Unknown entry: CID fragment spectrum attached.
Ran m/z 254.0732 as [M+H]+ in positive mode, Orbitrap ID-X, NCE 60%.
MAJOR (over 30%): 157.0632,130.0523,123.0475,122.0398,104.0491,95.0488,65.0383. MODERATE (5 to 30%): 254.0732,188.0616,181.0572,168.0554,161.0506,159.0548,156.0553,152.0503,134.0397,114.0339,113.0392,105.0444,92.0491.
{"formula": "C11H9F2N3O2", "smiles": "O=C(O)c1cc2nc(C3CC3)cc(C(F)F)n2n1", "name": "5-cyclopropyl-7-(difluoromethyl)pyrazolo[1,5-a]pyrimidine-2-carboxylic acid"}
